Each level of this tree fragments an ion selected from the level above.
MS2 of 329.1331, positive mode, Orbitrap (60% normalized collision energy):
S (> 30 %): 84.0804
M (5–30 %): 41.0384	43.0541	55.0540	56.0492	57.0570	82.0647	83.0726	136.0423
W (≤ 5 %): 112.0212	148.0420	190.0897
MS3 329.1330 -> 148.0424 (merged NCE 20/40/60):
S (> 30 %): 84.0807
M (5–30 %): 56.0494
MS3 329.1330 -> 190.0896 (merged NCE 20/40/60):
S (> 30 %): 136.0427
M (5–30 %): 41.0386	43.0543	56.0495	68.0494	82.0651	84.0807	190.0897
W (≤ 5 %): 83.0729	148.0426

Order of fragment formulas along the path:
C15H22FN2O3S+ -(C10H12FNO)-> C5H10NO2S+
C15H22FN2O3S+ -(C7H6FNO)-> C8H16NO2S+
Q: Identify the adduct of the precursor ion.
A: [M+H]+
Q: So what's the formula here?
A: C15H21FN2O3S
Q: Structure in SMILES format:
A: CCCS(=O)(=O)N1CCC(C(=O)Nc2ccccc2F)CC1
